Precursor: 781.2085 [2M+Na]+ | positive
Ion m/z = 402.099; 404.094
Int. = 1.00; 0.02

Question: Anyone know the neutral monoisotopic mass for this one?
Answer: 379.1099
Question: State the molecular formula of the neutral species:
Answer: C18H19ClFN3O3
Question: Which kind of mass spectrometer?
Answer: Bruker timsTOF Pro 2
Question: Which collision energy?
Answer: 40 eV
Question: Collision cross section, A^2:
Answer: 263.8
